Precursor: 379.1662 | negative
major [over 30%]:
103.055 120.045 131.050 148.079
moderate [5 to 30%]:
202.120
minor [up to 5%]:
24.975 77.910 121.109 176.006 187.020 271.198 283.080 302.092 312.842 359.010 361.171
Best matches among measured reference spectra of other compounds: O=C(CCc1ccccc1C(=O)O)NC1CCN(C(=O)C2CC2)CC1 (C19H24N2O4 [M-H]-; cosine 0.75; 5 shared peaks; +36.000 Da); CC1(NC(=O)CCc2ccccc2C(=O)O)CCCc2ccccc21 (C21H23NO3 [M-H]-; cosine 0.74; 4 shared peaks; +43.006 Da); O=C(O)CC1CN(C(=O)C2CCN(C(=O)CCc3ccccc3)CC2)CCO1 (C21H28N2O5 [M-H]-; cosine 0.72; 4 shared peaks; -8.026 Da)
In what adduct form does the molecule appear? [M-H]-
Which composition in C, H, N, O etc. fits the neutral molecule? C22H24N2O4
Formula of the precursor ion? C22H23N2O4-
Connectivity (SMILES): O=C(CCc1ccc(C(=O)O)cc1)NC1CCN(C(=O)c2ccccc2)CC1
Instrument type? Bruker timsTOF Pro 2
Which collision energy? 60 eV
CCS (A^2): 206.6
